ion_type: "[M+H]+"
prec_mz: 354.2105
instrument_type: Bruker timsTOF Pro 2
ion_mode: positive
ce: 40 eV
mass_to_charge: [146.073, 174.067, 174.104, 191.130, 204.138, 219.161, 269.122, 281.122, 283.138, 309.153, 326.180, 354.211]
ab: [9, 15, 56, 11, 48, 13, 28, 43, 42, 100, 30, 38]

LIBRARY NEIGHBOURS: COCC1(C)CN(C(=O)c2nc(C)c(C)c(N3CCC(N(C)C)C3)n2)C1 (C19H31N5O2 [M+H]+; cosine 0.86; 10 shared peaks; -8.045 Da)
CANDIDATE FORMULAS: C17H25F2N5O (+1.4 ppm), C17H33F2NS2 (+2.8 ppm), C12H25F6N5 (+5.1 ppm), C14H29F2N5OS (-8.1 ppm); 29 CHNOPSFCl formulas within 10 ppm
FORMULA: C17H25F2N5O
NEUTRAL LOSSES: C2H4 (ethylene) to 326.180, C2H7N (dimethylamine or ethylamine) to 309.153
SMILES: Cc1nc(C(=O)N2CCC(F)(F)C2)nc(N2CCC(N(C)C)C2)c1C
